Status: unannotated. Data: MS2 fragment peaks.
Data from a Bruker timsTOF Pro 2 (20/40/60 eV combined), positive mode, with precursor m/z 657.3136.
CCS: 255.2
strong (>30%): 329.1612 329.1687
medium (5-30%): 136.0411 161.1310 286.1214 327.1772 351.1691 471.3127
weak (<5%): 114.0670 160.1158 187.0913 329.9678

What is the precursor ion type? [2M+H]+. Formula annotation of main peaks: 329.1612 C17H21N4O3+; 136.0411 C7H6NO2+. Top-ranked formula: C17H20N4O3. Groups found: amide, methoxy, pyridine, piperazine. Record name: 4-[4-(4-methoxypyridin-2-yl)piperazine-1-carbonyl]-6-methylpyridin-2-ol. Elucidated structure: COc1ccnc(N2CCN(C(=O)c3cc(C)nc(O)c3)CC2)c1.
